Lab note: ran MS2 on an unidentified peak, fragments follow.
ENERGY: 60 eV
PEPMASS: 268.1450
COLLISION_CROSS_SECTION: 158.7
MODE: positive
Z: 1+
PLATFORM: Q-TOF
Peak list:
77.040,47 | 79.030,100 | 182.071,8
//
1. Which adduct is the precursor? [M+H]+
2. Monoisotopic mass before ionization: 267.1372
3. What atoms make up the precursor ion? C16H18N3O+
4. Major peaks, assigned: 182.071 C11H8N3+; 79.030 C4H3N2+; 77.040 C6H5+
5. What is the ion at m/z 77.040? C6H5+
6. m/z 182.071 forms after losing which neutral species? C5H10O
7. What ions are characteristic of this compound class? 77.040 = phenyl
8. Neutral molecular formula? C16H17N3O
9. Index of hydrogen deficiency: 10
10. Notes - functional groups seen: amide; benzene ring
11. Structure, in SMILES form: O=C(c1cnccn1)N(c1ccccc1)C1CCCC1
